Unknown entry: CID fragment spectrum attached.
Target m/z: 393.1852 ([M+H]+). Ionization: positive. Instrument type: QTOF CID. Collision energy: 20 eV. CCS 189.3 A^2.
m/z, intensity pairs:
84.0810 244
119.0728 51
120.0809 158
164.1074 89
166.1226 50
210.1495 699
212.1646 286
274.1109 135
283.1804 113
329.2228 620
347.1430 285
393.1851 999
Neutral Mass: 392.1770
Precursor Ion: C20H29N2O4S+
Fragments: 347.1430 C18H23N2O3S+, 274.1109 C12H20NO4S+, 212.1646 C12H22NO2+, 210.1495 C12H20NO2+, 164.1074 C10H14NO+, 120.0809 C8H10N+, 119.0728 C8H9N+, 84.0810 C5H10N+
Neutral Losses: C2H6O (ethanol) to 347.1430
Diagnostic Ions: 84.0810 = tetrahydropyridinium (piperidine type)
Formula: C20H28N2O4S
Groups: amide; aniline nitrogen; sulfonamide; benzene ring; piperidine
Smiles: CCOC1CC(C(=O)N2CCCC(S(=O)(=O)N3CCc4ccccc43)C2)C1
